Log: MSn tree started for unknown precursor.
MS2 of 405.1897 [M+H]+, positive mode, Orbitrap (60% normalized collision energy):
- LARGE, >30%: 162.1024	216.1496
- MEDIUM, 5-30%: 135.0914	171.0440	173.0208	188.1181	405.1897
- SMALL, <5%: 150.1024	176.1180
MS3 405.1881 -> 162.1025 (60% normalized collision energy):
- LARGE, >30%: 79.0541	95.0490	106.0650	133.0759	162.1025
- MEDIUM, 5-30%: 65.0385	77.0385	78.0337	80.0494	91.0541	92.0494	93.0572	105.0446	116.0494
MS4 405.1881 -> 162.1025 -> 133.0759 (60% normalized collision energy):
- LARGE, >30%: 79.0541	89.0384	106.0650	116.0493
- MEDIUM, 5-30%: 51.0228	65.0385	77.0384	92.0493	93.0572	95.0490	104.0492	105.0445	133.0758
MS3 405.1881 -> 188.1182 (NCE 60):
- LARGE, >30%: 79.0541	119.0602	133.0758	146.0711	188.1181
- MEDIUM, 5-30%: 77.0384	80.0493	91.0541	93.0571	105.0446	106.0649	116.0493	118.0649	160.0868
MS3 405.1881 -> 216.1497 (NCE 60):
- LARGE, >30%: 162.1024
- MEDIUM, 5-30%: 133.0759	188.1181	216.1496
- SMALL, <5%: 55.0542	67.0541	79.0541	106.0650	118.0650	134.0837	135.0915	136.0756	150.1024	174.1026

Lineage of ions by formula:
C21H24F3N4O+ -(C12H12F3NO)-> C9H12N3+ -(CH3N)-> C8H9N2+
C21H24F3N4O+ -(C10H10F3NO)-> C11H14N3+
C21H24F3N4O+ -(C8H6F3NO)-> C13H18N3+
What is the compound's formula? C21H23F3N4O. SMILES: O=C(NC1CCN(c2cc3c(nn2)CCCC3)CC1)c1cccc(C(F)(F)F)c1.
